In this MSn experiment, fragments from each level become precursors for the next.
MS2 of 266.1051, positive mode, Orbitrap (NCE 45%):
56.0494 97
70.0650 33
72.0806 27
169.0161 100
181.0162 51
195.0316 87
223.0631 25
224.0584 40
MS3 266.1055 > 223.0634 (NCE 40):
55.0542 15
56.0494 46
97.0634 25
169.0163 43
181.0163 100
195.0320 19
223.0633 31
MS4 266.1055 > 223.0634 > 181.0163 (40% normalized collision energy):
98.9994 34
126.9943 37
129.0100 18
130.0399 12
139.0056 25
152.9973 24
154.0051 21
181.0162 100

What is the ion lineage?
C13H17ClN3O+ -(C2H5N)-> C11H12ClN2O+ -(C3H6)-> C8H6ClN2O+
1. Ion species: [M+H]+
2. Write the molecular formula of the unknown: C13H16ClN3O
3. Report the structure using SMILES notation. C1(C)CCN(c2nc3cc(Cl)ccc3o2)CCN1
